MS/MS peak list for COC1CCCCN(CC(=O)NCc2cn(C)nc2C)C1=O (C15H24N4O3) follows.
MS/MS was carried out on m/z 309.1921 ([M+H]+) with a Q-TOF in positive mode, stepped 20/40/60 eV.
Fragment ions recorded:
# abundant (30-100%)
109.077 [C6H9N2+]
# less abundant (5-30%)
128.108 [C7H14NO+]	156.103 [C8H14NO2+]	184.098 [C9H14NO3+]
# low abundance (0-5%)
98.097 [C6H12N+]
Collision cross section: 168.6
